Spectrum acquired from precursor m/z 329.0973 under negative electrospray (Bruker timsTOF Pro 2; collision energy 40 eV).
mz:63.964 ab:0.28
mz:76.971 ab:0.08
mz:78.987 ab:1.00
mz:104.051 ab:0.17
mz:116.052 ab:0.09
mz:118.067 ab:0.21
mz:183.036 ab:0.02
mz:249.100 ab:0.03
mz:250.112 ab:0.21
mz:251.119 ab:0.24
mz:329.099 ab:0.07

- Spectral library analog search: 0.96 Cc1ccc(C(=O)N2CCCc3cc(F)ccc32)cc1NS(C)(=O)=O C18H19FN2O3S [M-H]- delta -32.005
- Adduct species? [M-H]-
- Formula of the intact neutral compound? C17H18N2O3S
- Which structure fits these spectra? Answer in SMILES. C1Cc2ccccc2N1C(=O)c1ccc(C)c(NS(C)(=O)=O)c1
